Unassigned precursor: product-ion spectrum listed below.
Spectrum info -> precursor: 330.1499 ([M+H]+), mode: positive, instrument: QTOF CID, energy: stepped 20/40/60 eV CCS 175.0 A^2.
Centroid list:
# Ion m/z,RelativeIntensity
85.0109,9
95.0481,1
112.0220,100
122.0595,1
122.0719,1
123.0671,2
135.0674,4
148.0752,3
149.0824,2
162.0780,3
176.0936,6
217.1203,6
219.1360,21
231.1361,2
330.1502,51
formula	C15H19N7S
smiles	Cc1nc2cncc(N3CCN(Cc4scnc4C)CC3)n2n1
name	1-[(4-methyl-1,3-thiazol-5-yl)methyl]-4-{2-methyl-[1,2,4]triazolo[1,5-a]pyrazin-5-yl}piperazine
